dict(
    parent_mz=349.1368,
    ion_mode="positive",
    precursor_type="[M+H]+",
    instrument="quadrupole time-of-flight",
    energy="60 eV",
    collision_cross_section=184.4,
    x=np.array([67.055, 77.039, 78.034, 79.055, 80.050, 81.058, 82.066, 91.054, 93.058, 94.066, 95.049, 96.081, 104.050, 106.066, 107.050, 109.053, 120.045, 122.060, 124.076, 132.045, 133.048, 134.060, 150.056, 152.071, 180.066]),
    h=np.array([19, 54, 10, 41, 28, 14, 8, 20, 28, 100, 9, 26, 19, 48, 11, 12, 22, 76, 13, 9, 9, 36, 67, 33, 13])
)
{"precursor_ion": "C18H19F2N2O3+", "fragments": "134.060 C8H8NO+; 122.060 C7H8NO+; 106.066 C7H8N+; 94.066 C6H8N+; 77.039 C6H5+", "diagnostic_ions": "91.054 = benzyl/tropylium; 77.039 = phenyl", "formula": "C18H18F2N2O3", "smiles": "C1CC(c2nc(C(=O)N3CCc4c(F)cc(F)cc4C3)co2)CCO1"}
